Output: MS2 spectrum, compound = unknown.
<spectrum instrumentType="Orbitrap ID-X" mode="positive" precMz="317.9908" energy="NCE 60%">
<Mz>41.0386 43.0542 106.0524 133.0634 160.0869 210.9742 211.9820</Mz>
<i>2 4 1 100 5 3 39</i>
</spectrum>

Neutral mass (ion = [M+H]+): 317.9908 - 1.0073 = 316.9835 Da.
Elemental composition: C10H12BrN3O2S, +0.5 ppm, RDBE 6.
Main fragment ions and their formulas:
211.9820 C7H7BrN3+, loss of C3H6O2S
133.0634 C7H7N3+, loss of C3H6BrO2S
43.0542 C3H7+, loss of C7H6BrN3O2S
Substructure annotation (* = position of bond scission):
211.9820 *n1c(N)nc2ccc(Br)cc21
133.0634 *c1ccc2nc(N)n(*)c2c1
The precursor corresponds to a C10H12BrN3O2S species with structure CC(C)S(=O)(=O)n1c(N)nc2ccc(Br)cc21.
